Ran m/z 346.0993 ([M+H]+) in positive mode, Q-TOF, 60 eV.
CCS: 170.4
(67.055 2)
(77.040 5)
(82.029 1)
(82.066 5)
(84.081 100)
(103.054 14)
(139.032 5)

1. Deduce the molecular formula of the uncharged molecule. C14H20ClN3O3S
2. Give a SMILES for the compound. NS(=O)(=O)C1CCCN(C(=O)NCCc2cccc(Cl)c2)C1
